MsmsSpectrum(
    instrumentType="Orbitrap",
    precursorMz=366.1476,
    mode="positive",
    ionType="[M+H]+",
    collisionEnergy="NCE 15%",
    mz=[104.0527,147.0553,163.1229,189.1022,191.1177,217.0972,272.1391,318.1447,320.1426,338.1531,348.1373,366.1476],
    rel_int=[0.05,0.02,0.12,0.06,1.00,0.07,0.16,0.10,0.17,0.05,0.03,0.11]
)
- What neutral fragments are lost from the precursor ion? CH2O2 (formic acid (or H2O + CO)) to 320.1426, CH4S (methanethiol) to 318.1447
- Which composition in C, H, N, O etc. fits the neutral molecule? C17H23N3O4S
- SMILES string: CSCCC(NC(=O)N1c2ccccc2NC(=O)C1C(C)C)C(=O)O
